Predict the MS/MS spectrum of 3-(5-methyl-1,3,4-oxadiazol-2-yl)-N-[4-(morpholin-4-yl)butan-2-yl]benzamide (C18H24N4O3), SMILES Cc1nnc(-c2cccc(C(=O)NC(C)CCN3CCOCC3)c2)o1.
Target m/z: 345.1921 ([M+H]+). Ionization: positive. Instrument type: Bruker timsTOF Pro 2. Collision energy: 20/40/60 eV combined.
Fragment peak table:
m/z 90.0339; I 13,
m/z 100.0759; I 3,
m/z 118.0290; I 13,
m/z 146.0241; I 5,
m/z 159.0558; I 16,
m/z 187.0509; I 100,
m/z 258.1243; I 44,
m/z 345.1925; I 45
CCS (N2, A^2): 190.2
